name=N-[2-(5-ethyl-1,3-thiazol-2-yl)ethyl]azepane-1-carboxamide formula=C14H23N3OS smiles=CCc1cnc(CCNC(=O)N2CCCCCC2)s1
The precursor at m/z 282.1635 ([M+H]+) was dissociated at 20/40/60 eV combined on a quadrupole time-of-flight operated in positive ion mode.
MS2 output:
30-100% | 140.0536, 183.0594
5-30% | 100.1126, 125.0300, 282.1643
0-5% | 87.0267, 112.0223, 126.0918, 127.0458
Collision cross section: 168.9
